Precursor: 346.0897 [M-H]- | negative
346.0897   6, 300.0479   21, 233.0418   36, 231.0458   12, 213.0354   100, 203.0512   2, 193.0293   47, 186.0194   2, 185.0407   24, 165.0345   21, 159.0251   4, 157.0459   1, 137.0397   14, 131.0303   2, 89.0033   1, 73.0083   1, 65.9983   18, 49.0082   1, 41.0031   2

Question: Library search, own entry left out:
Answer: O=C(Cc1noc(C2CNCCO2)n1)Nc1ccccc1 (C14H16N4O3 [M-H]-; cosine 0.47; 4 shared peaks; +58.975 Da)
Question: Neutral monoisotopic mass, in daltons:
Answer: 347.0969
Question: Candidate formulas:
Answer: C18H15F2NO4 (+0.2 ppm), C15H20Cl2FN3O (+0.7 ppm), C8H13F4N7O4 (+1.3 ppm), C11H21ClF2N3O3P (-2.1 ppm); 42 CHNOPSFCl formulas within 5 ppm
Question: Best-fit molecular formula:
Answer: C18H15F2NO4
Question: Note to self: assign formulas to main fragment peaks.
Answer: 233.0418 C13H7F2O2-; 213.0354 C13H6FO2-; 193.0293 C13H5O2-
Question: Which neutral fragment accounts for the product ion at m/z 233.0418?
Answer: C5H7NO2
Question: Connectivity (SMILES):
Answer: CCOC(=O)C1=C(N)Oc2cc(O)ccc2C1c1ccc(F)cc1F
Question: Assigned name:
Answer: ethyl 2-amino-4-(2,4-difluorophenyl)-7-hydroxy-4H-chromene-3-carboxylate
Question: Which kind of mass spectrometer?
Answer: Orbitrap ID-X, MSn scans merged into one pseudo-MS2
Question: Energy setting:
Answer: merged NCE 20/30/40/60
